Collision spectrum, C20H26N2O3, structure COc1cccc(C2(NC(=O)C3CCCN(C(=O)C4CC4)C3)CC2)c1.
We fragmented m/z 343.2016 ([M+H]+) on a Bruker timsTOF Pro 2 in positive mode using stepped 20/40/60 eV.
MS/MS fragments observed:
mass = [84.0815, 91.0550, 110.0606, 112.0766, 115.0552, 147.0813, 152.1080, 164.1080, 180.1028, 275.1759, 325.1911, 343.2023]
rel = [46, 6, 2, 45, 2, 7, 39, 39, 100, 3, 7, 31]
assignment = ["C5H10N+", "C7H7+", "C6H8NO+", "C6H10NO+", "C9H7+", "C10H11O+", "C9H14NO+", "C10H14NO+", "C10H14NO2+", "C16H23N2O2+", "C20H25N2O2+", "C20H27N2O3+"]
Collision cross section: 180.3
